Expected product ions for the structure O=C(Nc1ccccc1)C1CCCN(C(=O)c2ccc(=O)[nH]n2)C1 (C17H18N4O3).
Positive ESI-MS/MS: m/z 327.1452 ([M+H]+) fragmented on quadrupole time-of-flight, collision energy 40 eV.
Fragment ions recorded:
<peaks>
<p mz="84.0810" int="0.142"/>
<p mz="94.0649" int="0.052"/>
<p mz="95.0243" int="0.226"/>
<p mz="110.0603" int="0.020"/>
<p mz="112.0763" int="1.000"/>
<p mz="123.0195" int="0.870"/>
<p mz="152.0466" int="0.030"/>
<p mz="198.0673" int="0.026"/>
<p mz="206.0946" int="0.056"/>
<p mz="216.0782" int="0.023"/>
<p mz="234.0872" int="0.030"/>
</peaks>
CCS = 178.5
